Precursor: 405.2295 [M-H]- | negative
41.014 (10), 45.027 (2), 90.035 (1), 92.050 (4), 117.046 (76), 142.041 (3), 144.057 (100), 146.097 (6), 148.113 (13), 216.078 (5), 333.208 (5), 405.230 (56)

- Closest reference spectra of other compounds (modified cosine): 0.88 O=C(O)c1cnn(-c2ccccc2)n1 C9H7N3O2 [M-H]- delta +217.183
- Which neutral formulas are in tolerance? C24H30N4O2 (-0.2 ppm), C21H39FO2S2 (-1.9 ppm), C17H30N10S (-1.9 ppm), C22H35N2O3P (-4.3 ppm); 29 CHNOPSFCl formulas within 5 ppm
- Molecular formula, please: C24H30N4O2
- Determine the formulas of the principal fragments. 333.208 C21H25N4-; 216.078 C11H10N3O2-; 148.113 C10H14N-; 146.097 C10H12N-; 144.057 C8H6N3-; 92.050 C6H6N-
- Structure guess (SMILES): CCCCN(CCCNc1nc(C(=O)OCC)nc2ccccc12)c1ccccc1
- Which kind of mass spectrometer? Orbitrap ID-X, MSn scans merged into one pseudo-MS2
- Energy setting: NCE 20/40/45/60 merged
